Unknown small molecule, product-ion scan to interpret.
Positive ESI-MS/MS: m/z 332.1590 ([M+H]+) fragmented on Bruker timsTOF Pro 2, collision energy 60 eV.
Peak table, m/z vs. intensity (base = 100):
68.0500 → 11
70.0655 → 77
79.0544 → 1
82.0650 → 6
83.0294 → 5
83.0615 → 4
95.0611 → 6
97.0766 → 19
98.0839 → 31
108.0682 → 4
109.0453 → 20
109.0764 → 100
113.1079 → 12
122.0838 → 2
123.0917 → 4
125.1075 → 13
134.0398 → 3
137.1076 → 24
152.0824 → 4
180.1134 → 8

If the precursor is [M+H]+, then M = 332.1590 - 1.0073 = 331.1517 Da.
Mass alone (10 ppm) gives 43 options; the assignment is C15H20F3N3O2, error +2.9 ppm, RDBE 6.
Breaking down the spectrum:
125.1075 C7H13N2+, loss of C8H8F3NO2
113.1079 C6H13N2+, loss of C9H8F3NO2
109.0764 C6H9N2+, loss of C9H12F3NO2
98.0839 C5H10N2+, loss of C10H11F3NO2
97.0766 C5H9N2+, loss of C10H12F3NO2
70.0655 C4H8N+, loss of C11H13F3N2O2
68.0500 C4H6N+, loss of C11H15F3N2O2
Candidate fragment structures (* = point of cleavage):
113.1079 *CN1CCN(C)CC1
98.0839 *N1CCN(C)CC1
97.0766 *N1CCN(C)CC1
The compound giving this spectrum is 2-(4-methylpiperazin-1-yl)-N-{[2-(trifluoromethoxy)phenyl]methyl}acetamide, C15H20F3N3O2, SMILES CN1CCN(CC(=O)NCc2ccccc2OC(F)(F)F)CC1.
